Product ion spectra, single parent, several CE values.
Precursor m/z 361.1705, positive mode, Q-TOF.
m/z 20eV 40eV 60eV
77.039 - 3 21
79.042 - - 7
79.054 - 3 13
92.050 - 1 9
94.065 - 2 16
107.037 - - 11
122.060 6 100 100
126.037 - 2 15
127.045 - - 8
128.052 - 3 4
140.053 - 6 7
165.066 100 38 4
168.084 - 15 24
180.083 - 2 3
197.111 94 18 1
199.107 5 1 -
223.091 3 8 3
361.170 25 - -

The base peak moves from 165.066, C8H9N2O2+, at the lowest energy to 122.060, C7H8NO+, at the highest.
{"adduct": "[M+H]+", "fragments": "197.111 C10H17N2S+, 168.084 C9H14NS+, 165.066 C8H9N2O2+, 126.037 C6H8NS+, 122.060 C7H8NO+, 94.065 C6H8N+, 77.039 C6H5+", "formula": "C18H24N4O2S", "smiles": "c1ccc(OC)nc1CNC(=O)N1CCCC(c2nc(CC)cs2)C1", "name": "3-(4-ethyl-1,3-thiazol-2-yl)-N-[(6-methoxypyridin-2-yl)methyl]piperidine-1-carboxamide"}
